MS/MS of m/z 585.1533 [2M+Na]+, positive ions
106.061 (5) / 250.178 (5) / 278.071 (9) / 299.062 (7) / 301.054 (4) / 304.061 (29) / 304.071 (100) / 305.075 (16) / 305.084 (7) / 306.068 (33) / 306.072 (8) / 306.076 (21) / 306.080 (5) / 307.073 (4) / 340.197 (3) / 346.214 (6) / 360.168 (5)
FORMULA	C14H16ClNO3
SMILES	C1CCC(C)(C(=O)O)N1C(=O)c1ccc(C)c(Cl)c1
INSTRUMENT	Bruker timsTOF Pro 2
COLLISION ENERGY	40 eV
CCS	239.1
